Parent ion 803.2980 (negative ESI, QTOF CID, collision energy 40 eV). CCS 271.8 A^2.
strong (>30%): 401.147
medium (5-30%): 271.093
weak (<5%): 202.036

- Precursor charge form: [2M-H]-
- State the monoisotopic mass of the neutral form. 402.1528
- Assigned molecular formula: C18H17F3N8
- Write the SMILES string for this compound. FC(F)(F)c1cc(N2CCN(Cc3nc4ccccc4[nH]3)CC2)n2ncnc2n1
